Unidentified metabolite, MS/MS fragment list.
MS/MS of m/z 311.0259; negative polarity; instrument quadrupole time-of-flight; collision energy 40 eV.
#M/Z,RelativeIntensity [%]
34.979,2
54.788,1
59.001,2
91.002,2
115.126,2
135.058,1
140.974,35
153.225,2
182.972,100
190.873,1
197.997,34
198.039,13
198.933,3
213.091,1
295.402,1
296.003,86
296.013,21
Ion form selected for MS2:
[M-H]-
Monoisotopic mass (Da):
312.0335
Which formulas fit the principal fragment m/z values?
296.013 C13H11ClNO3S-, 296.003 C12H9ClN2O3S-, 197.997 C8H5ClNO3-, 140.974 C6H2ClO2-
Give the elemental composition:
C13H13ClN2O3S
Compound:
3-chloro-4-hydroxy-5-methoxy-N-methyl-N-[(1,3-thiazol-2-yl)methyl]benzamide
Deduced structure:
COc1cc(C(=O)N(C)Cc2nccs2)cc(Cl)c1O
